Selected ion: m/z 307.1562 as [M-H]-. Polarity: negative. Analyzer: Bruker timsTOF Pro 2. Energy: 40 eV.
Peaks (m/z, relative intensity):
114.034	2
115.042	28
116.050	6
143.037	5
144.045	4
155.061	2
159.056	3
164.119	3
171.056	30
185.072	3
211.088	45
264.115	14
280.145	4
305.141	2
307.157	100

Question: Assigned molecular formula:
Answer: C18H20N4O
Question: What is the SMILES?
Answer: Cn1cc(CC2CCN(C(=O)c3ccc4cc[nH]c4c3)C2)cn1
